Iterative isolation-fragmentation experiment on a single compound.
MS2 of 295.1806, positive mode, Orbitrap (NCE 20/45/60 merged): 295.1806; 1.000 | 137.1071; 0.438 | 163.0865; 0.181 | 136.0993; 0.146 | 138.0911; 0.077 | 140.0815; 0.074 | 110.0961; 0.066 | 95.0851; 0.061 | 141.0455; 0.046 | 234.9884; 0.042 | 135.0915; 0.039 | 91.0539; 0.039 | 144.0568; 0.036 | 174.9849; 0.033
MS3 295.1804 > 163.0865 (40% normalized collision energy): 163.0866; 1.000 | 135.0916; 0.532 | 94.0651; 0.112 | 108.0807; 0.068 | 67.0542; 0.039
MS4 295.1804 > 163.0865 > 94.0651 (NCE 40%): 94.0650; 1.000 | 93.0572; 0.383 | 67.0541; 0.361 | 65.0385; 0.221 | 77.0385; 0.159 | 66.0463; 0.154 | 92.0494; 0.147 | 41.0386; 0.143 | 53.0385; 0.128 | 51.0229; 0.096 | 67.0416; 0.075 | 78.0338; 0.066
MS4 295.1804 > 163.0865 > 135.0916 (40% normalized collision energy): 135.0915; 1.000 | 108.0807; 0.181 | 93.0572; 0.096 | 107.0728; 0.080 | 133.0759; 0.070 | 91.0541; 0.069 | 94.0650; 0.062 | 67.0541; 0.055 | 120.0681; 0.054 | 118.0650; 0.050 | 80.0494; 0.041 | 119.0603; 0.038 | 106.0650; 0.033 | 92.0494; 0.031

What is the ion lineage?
C19H23N2O+ -(C10H12)-> C9H11N2O+ -(CO)-> C8H11N2+
{"adduct": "[M+H]+", "formula": "C19H22N2O", "smiles": "Cc1cc(C)c(NC(=O)C2CC2c2ccccc2C)c(C)n1"}
